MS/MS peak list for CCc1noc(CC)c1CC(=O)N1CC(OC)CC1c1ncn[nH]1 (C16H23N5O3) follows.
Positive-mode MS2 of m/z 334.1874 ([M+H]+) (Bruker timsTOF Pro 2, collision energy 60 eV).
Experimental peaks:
- tall: 120.0564 110.0610 78.0343 70.0404 68.0499
- medium: 137.0826 135.0674 108.0559 100.0763 96.0559 82.0654 74.0601
